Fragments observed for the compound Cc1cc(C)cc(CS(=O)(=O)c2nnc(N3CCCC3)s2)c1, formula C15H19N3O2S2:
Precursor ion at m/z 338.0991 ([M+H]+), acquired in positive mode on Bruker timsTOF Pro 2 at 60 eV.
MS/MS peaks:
+, 0-5%: m/z 71.9909,79.0548,93.0704 [C7H9+],97.0766,114.0379
++, 5-30%: m/z 77.0395 [C6H5+],102.0386,103.0546 [C8H7+],104.0624 [C8H8+],115.0549,117.0703 [C9H9+]
+++, 30-100%: m/z 91.0550 [C7H7+],119.0860 [C9H11+]
